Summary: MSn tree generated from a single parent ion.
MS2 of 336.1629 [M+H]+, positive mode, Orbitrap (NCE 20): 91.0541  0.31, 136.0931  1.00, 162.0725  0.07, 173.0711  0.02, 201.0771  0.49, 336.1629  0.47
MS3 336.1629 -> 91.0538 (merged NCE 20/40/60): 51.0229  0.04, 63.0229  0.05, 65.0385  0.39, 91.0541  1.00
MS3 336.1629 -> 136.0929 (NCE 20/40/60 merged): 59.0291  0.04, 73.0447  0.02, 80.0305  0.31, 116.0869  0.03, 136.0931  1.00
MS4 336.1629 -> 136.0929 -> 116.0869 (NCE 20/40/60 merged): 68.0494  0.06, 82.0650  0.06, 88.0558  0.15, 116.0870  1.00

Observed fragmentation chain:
C16H20F2N5O+ -(C9H13F2N5O)-> C7H7+
C16H20F2N5O+ -(C10H8N4O)-> C6H12F2N+ -(FH)-> C6H11FN+
formula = C16H19F2N5O
smiles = O=C(Nc1cn(Cc2ccccc2)nn1)N1CCCCC1C(F)F
